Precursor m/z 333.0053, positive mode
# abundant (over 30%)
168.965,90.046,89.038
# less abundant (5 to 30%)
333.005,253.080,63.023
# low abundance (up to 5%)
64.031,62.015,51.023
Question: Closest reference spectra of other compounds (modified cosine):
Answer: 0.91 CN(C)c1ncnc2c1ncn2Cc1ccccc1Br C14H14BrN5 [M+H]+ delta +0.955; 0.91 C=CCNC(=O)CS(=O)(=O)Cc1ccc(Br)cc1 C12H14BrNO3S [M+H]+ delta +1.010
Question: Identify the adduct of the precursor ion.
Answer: [M+H]+
Question: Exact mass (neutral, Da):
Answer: 331.9983
Question: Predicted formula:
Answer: C15H13BrN2S
Question: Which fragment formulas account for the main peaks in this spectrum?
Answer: 168.965 C7H6Br+; 90.046 C7H6+; 89.038 C7H5+
Question: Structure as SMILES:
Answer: Cc1ccc2nc(SCc3ccc(Br)cc3)[nH]c2c1
Question: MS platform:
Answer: Orbitrap ID-X, MSn scans merged into one pseudo-MS2
Question: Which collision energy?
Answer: merged NCE 20/30/40/60
